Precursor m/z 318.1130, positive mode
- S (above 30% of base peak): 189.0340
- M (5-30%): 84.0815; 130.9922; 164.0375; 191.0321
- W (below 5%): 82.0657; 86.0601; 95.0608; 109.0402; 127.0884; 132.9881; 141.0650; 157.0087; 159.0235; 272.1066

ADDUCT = [M+H]+
CANDIDATE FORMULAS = C12H19N3O5S (+3.7 ppm), C15H15F4NO2 (+5.8 ppm), C10H16ClF4N5 (+8.5 ppm), C8H21FN5O3PS (-9.3 ppm); 54 CHNOPSFCl formulas within 10 ppm
FORMULA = C12H19N3O5S
FRAGMENTS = 272.1066 C11H18N3O3S+; 189.0340 C6H9N2O3S+; 164.0375 C5H10NO3S+; 130.9922 C3H3N2O2S+; 84.0815 C5H10N+
NEUTRAL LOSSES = CH2O2 (formic acid (or H2O + CO)) to 272.1066
DIAGNOSTIC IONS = 84.0815 = tetrahydropyridinium (piperidine type)
SMILES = COCCn1cc(S(=O)(=O)N2CCCCC2C(=O)O)cn1
NAME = 1-{[1-(2-methoxyethyl)-1H-pyrazol-4-yl]sulfonyl}piperidine-2-carboxylic acid
INSTRUMENT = Bruker timsTOF Pro 2
COLLISION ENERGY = 40 eV
CCS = 170.7
